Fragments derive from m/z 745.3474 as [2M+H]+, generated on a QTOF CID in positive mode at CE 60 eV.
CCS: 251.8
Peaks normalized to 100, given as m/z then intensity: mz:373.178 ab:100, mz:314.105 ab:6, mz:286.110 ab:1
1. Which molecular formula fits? C21H20N6O
2. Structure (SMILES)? CCN(C)C(=O)c1cc(-c2cccnc2)nc2c1cnn2Cc1cccnc1
3. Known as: N-ethyl-N-methyl-6-(pyridin-3-yl)-1-[(pyridin-3-yl)methyl]-1H-pyrazolo[3,4-b]pyridine-4-carboxamide
